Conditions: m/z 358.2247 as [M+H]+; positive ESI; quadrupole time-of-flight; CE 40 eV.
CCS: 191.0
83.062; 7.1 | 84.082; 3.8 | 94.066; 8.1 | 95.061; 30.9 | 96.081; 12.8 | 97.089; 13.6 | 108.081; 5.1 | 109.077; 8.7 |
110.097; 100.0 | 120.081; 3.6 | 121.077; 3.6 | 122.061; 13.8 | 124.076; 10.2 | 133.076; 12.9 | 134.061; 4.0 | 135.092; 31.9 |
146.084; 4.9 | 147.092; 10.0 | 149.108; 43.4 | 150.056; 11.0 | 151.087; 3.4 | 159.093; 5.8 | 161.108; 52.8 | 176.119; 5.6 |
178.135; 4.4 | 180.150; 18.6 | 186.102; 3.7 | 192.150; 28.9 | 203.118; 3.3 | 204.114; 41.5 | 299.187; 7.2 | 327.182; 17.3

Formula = C19H27N5O2
Groups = amide, tertiary amine, piperidine, pyrazole
Smiles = CN1CCCC(CNC(=O)c2noc3c2CCCC3)C1c1ccnn1C
